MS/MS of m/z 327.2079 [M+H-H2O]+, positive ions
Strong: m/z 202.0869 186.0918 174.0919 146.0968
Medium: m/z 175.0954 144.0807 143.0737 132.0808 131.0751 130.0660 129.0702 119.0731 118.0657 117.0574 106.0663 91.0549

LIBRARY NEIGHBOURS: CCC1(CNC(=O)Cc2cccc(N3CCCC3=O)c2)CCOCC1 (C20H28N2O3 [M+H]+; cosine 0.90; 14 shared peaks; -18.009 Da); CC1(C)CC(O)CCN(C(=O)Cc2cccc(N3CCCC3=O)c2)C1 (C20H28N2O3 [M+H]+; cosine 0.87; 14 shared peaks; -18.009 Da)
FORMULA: C20H28N2O3
PRECURSOR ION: C20H27N2O2+
DIAGNOSTIC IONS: 91.0549 = benzyl/tropylium
RDBE: 8
NAME: N-[(1-hydroxy-2,2-dimethylcyclopentyl)methyl]-2-[3-(2-oxopyrrolidin-1-yl)phenyl]acetamide
SMILES: CC1(C)CCCC1(O)CNC(=O)Cc1cccc(N2CCCC2=O)c1
INSTRUMENT: Bruker timsTOF Pro 2
COLLISION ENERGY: 60 eV
CCS: 179.1
